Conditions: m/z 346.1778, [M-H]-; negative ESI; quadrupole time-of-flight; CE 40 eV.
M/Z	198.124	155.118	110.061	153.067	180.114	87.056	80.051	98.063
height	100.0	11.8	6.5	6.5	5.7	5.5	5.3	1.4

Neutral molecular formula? C18H25N3O4. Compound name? 3-{[1-(dimethylcarbamoyl)piperidin-4-yl]formamido}-2-phenylpropanoic acid. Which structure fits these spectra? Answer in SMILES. CN(C)C(=O)N1CCC(C(=O)NCC(C(=O)O)c2ccccc2)CC1.
